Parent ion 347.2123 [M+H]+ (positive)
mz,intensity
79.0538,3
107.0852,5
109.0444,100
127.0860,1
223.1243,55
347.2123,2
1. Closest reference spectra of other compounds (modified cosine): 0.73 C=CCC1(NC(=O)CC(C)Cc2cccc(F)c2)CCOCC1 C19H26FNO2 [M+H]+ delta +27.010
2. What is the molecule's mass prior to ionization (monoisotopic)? 346.2057
3. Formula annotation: C20H27FN2O2
4. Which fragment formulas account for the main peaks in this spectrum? 223.1243 C12H16FN2O+; 109.0444 C7H6F+; 107.0852 C8H11+
5. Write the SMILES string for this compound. O=C(CCC1CCCC1)NCC1CC(=O)N(Cc2ccc(F)cc2)C1
6. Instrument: Orbitrap ID-X
7. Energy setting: 30% (normalized)
